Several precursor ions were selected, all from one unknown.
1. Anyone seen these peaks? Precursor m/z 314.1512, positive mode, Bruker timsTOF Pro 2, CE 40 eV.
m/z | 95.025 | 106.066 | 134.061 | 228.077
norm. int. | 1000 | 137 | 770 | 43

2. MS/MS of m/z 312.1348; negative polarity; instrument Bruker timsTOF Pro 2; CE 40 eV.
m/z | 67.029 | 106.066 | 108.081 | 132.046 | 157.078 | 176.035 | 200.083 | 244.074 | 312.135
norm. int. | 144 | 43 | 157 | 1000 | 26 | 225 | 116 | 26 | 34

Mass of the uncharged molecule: 313.1439 from 314.1512 as [M+H]+; 313.1421 from 312.1348 as [M-H]-.
Formula: C17H19N3O3. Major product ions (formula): from the [M+H]+ precursor, 228.077 C12H10N3O2+, 134.061 C8H8NO+, 106.066 C7H8N+, 95.025 C4H3N2O+. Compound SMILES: Cc1cc(NC(=O)c2ccnn2C2CCCC2)ccc1C(=O)O.
